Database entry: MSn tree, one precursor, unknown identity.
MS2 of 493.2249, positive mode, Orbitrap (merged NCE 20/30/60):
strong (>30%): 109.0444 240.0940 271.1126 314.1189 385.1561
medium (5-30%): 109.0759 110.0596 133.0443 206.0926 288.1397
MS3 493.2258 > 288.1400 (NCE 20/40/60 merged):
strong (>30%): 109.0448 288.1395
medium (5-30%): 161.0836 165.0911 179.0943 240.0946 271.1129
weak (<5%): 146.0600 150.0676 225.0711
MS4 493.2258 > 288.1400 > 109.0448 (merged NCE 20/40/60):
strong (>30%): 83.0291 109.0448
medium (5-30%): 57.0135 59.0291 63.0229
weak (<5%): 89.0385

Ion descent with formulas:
C27H30FN4O4+ -(C10H11N3O2)-> C17H19FNO2+ -(C10H13NO2)-> C7H6F+
Adduct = [M+H]+
Formula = C27H29FN4O4
Smiles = COc1cc2c(cc1OC)C(c1ccc(F)cc1)N(C(=O)NC(C)C(=O)NCc1ccccn1)CC2
